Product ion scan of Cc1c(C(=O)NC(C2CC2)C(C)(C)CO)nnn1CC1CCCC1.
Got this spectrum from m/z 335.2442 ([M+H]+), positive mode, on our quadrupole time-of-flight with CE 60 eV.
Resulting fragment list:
strong (>30%): 83.0863
medium (5-30%): 124.1127 110.0353 109.1018 81.0704 79.0548 77.0387
weak (<5%): 136.1117 107.0863 93.0702 91.0543 82.0292 80.0623 67.0543
